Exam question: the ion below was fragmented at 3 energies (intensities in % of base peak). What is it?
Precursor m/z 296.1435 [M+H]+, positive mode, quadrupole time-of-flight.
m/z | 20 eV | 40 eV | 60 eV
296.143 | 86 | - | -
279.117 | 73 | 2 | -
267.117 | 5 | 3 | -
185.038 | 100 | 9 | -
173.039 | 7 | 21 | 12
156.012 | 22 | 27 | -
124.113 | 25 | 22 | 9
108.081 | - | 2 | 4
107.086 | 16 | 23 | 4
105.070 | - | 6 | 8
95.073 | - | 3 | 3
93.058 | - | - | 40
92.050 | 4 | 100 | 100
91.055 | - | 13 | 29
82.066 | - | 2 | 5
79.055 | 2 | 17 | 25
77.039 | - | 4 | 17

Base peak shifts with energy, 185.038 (C7H9N2O2S+) first, then 92.050 (C6H6N+) at the top of the ramp.
fragments	279.117 C14H19N2O2S+; 185.038 C7H9N2O2S+; 156.012 C6H6NO2S+; 124.113 C8H14N+; 107.086 C8H11+; 93.058 C6H7N+; 92.050 C6H6N+; 91.055 C7H7+
formula	C14H21N3O2S
smiles	Cc1ccc(S(=O)(=O)N2CC3CCC2(CN)CC3)cn1
